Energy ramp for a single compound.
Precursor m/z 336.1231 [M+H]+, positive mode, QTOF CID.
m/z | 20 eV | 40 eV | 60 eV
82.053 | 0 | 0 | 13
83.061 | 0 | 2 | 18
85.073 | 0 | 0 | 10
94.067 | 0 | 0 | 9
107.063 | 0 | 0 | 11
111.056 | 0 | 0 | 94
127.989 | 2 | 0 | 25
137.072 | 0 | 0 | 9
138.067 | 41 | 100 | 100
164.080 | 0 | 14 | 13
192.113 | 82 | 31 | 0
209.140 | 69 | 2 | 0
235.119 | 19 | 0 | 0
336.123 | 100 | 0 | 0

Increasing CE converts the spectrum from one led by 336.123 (C15H19ClN5O2+) to one led by 138.067 (C6H8N3O+).
Assigned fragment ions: 235.119 C11H15N4O2+; 209.140 C10H17N4O+; 192.113 C10H14N3O+; 138.067 C6H8N3O+; 127.989 C5H3ClNO+; 111.056 C5H7N2O+; 83.061 C4H7N2+; 82.053 C4H6N2+
Formula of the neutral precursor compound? C15H18ClN5O2
Molecular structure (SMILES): Cn1ccnc(N2CCC(NC(=O)c3cc(Cl)c[nH]3)CC2)c1=O
